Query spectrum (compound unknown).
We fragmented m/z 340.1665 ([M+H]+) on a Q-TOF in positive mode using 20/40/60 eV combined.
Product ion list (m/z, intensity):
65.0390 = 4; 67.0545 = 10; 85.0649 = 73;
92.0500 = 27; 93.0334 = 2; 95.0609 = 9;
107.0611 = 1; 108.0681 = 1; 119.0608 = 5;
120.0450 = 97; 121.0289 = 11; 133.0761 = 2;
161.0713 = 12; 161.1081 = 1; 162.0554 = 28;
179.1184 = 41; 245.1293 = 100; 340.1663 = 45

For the [M+H]+ case the neutral comes to 340.1665 - 1.0073 = 339.1592 Da.
Even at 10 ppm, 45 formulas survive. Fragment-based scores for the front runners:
C16H22FN3O4 -0.6 ppm, 100%
C19H21N3O3 +2.7 ppm, 100%
C13H22N7O2P +5.8 ppm, 100%
Rather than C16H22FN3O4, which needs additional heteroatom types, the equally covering C19H21N3O3 is selected (+2.7 ppm, RDBE 11).
Fragment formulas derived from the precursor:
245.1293 C14H17N2O2+, loss of C5H5NO
179.1184 C10H15N2O+, loss of C9H7NO2
162.0554 C9H8NO2+, loss of C10H14N2O
161.0713 C9H9N2O+, loss of C10H13NO2
120.0450 C7H6NO+, loss of C12H16N2O2
92.0500 C6H6N+, loss of C13H16N2O3
85.0649 C5H9O+, loss of C14H13N3O2
Structural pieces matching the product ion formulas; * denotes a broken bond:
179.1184 *N(CC1CCCO1)c1ccncc1
162.0554 *C(=O)c1ccc(NC(C)=O)cc1
92.0500 *Nc1ccc(*)cc1
85.0649 *CC1CCCO1
Confirmed: CC(=O)Nc1ccc(C(=O)N(CC2CCCO2)c2ccncc2)cc1 (C19H21N3O3).
